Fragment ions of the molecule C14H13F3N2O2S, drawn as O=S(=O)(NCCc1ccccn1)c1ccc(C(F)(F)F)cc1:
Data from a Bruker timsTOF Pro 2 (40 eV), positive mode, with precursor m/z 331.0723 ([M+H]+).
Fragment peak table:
106.065 999
93.058 245
119.061 236
145.026 218
94.065 123
78.034 115
208.988 89
331.073 88
Collision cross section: 170.2
